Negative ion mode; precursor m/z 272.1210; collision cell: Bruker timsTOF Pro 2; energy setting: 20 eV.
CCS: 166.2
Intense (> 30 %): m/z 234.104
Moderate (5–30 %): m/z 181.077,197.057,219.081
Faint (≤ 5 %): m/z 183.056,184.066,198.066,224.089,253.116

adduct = [M-H]-
formula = C15H16FN3O
smiles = O=C(c1cc[nH]n1)N(Cc1ccccc1F)C1CCC1
